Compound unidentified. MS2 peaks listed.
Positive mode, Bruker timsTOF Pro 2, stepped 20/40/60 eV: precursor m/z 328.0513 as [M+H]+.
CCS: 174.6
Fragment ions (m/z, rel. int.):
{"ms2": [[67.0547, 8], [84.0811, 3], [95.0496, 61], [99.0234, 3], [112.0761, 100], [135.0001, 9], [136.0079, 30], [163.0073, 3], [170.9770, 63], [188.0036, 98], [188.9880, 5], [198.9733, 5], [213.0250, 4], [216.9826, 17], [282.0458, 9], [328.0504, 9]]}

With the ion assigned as [M+H]+, the free molecule has mass 328.0513 - 1.0073 = 327.0440.
Formula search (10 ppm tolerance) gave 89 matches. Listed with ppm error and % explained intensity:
C12H14N3O4PS -0.7 ppm, 100%
C11H10FN5O4S +0.8 ppm, 100%
C15H15Cl2NO3 +3.4 ppm, 100%
Coverage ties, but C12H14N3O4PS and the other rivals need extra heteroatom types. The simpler C15H15Cl2NO3 is right (+3.4 ppm; RDBE 8).
MS2 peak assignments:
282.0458 C14H14Cl2NO+, loss of formic acid (or H2O + CO) (CH2O2)
216.9826 C9H7Cl2O2+, loss of C6H9NO
188.0036 C8H8Cl2N+, loss of C7H8O3
170.9770 C8H5Cl2+, loss of C7H11NO3
136.0079 C8H5Cl+, loss of C7H11ClNO3
135.0001 C8H4Cl+, loss of C7H12ClNO3
112.0761 C6H10NO+, loss of C9H6Cl2O2
95.0496 C6H7O+, loss of C9H9Cl2NO2
67.0547 C5H7+, loss of C10H9Cl2NO3
Annotated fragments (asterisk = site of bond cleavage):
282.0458 *C(C)(NC(=O)C1CC12CC2)c1ccc(Cl)c(Cl)c1
216.9826 *C(C)(C(=O)O)c1ccc(Cl)c(Cl)c1
188.0036 *NC(*)(C)c1ccc(Cl)c(Cl)c1
170.9770 *C(*)(C)c1ccc(Cl)c(Cl)c1
Compound: 2-(3,4-dichlorophenyl)-2-({spiro[2.2]pentan-1-yl}formamido)propanoic acid. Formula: C15H15Cl2NO3. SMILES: CC(NC(=O)C1CC12CC2)(C(=O)O)c1ccc(Cl)c(Cl)c1.
